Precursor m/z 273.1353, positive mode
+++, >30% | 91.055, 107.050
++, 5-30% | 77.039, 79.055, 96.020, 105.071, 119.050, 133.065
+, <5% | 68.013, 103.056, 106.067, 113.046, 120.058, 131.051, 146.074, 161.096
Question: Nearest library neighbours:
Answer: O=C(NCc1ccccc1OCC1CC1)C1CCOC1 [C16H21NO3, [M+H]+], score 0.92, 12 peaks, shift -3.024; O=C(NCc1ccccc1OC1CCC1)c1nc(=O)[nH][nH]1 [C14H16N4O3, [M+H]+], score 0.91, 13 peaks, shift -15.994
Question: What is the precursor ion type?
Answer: [M+H]+
Question: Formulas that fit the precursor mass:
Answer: C14H16N4O2 (+2.6 ppm), C10H22ClFN2O3 (-8.4 ppm), C11H20N4O2S (-9.8 ppm); 20 CHNOPSFCl formulas within 10 ppm
Question: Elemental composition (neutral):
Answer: C14H16N4O2
Question: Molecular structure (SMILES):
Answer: O=C(NCc1ccccc1OCC1CC1)c1c[nH]nn1
Question: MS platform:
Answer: Bruker timsTOF Pro 2
Question: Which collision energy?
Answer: 40 eV
Question: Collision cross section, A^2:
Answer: 166.5
